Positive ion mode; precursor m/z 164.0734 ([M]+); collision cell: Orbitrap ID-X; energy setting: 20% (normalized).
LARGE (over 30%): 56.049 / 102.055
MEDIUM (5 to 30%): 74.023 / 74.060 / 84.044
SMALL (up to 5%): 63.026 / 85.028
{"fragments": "102.055 C4H8NO2+, 74.060 C3H8NO+, 56.049 C3H6N+", "formula": "C6H14NO2S+", "class": "Carboxylic acids and derivatives / Amino acids, peptides, and analogues", "name": "S-Methyl-L-methionine", "smiles": "C[S+](C)CCC(N)C(=O)O"}
